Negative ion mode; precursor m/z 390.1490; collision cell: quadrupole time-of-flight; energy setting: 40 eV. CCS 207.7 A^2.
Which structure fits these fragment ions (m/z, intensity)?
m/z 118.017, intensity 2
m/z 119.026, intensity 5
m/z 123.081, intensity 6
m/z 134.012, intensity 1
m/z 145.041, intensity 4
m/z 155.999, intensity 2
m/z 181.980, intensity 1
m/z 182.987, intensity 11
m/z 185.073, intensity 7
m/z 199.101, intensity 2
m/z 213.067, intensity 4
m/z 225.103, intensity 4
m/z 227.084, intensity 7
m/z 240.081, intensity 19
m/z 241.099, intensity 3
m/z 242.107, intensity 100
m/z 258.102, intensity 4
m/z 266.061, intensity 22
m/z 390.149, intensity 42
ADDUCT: [M-H]-
NEUTRAL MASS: 391.1566
PRECURSOR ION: C19H24N3O4S-
FRAGMENTS: 242.107 C14H14N2O2-, 240.081 C10H14N3O2S-, 182.987 C6H3N2O3S-
FORMULA: C19H25N3O4S
RDBE: 9
GROUPS: amide, sulfonamide, pyridine, piperidine, furan
SMILES: O=C(Nc1ccc(S(=O)(=O)N2CCCCC2)cn1)c1cc(CC)c(CC)o1
